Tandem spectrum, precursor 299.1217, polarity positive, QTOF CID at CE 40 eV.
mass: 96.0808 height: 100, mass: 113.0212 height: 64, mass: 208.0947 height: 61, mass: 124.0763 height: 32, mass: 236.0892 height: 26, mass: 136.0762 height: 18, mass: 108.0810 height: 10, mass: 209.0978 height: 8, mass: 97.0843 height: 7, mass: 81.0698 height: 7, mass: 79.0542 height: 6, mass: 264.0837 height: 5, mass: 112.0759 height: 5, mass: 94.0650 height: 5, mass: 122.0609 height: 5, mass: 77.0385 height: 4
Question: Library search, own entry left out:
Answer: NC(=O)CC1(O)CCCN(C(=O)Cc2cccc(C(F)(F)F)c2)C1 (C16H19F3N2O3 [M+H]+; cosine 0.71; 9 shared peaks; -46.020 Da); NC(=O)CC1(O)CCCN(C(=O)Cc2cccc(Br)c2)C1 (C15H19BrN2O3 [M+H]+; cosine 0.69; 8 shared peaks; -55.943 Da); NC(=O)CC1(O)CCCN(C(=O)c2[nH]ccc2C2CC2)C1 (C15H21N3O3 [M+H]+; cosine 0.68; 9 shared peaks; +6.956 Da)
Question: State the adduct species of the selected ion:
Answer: [M+H]+
Question: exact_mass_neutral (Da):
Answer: 298.1140
Question: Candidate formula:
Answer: C11H17F3N2O4
Question: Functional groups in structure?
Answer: amide, alcohol, piperidine, trifluoromethyl
Question: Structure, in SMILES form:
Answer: FC(F)(F)COCC(=O)N1CCCC(O)(CC(N)=O)C1
